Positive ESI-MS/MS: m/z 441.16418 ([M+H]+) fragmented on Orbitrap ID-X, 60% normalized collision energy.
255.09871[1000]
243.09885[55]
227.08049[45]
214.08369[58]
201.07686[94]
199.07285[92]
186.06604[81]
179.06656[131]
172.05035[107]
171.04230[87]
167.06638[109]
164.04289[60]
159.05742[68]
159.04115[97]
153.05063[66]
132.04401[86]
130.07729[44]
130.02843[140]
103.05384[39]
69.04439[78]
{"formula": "C22H19F3N6O", "precursor_ion": "C22H20F3N6O+", "smiles": "c1(-c2nnc(N3CCC(c4ccc(C(F)(F)F)cc4)C3)n2C)n[nH]c(=O)c2ccccc12"}
